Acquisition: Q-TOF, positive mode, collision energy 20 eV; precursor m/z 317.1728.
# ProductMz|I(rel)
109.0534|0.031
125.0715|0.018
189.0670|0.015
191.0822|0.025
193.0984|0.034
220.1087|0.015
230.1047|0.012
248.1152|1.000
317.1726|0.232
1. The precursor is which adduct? [M+H]+
2. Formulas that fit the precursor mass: C10H23F3N6S (-0.6 ppm), C15H20N6O2 (+2.4 ppm), C14H25ClN4O2 (-3.4 ppm), C10H18F2N10 (-9.1 ppm); 33 CHNOPSFCl formulas within 10 ppm
3. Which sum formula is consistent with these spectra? C15H20N6O2
4. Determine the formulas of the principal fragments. 248.1152 C11H14N5O2+, 193.0984 C10H13N2O2+
5. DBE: 9
6. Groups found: amide; secondary amine; pyridine; pyrrolidine
7. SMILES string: Cc1c(C(=O)NCc2cc(OC3CCNC3)ccn2)nnn1C
